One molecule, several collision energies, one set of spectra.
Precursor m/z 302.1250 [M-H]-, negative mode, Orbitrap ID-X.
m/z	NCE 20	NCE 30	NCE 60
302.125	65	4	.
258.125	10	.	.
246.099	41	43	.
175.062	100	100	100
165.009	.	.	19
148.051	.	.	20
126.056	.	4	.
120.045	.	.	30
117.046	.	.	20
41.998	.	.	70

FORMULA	C14H17N5O3
SMILES	CCC(=O)NC(C)C(=O)Nc1cccc(-c2n[nH]c(=O)[nH]2)c1
